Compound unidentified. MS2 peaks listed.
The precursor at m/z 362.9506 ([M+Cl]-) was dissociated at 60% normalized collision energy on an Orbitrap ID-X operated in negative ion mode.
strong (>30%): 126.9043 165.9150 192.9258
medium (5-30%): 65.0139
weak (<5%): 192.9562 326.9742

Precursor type [M+Cl]-; M(neutral) = 362.9506 - 34.9694 = 327.9812 Da.
Elemental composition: C10H9IN4O, -2.8 ppm, RDBE 8.
Top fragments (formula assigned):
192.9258 C3H2IN2-, loss of C7H7ClN2O
126.9043 I-, loss of C10H9ClN4O; iodide
65.0139 C3HN2-, loss of C7H8ClIN2O
Matched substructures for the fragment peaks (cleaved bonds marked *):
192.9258 *c1[nH]ncc1I
65.0139 *c1cn[nH]c1*
Identified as 4-iodo-N-(2-pyridinylmethyl)-1H-pyrazole-3-carboxamide (C10H9IN4O); SMILES: O=C(NCc1ccccn1)c1[nH]ncc1I
